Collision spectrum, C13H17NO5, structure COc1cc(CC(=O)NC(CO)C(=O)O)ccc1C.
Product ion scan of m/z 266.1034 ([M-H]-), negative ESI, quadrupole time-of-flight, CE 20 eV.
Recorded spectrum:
74.0255; 183 (C2H4NO2-)
104.0356; 1000 (C3H6NO3-)
135.0814; 88 (C9H11O-)
161.0606; 40 (C10H9O2-)
192.1026; 83 (C11H14NO2-)
204.1029; 93 (C12H14NO2-)
218.0823; 86 (C12H12NO3-)
236.0931; 201 (C12H14NO4-)
266.1036; 198 (C13H16NO5-)
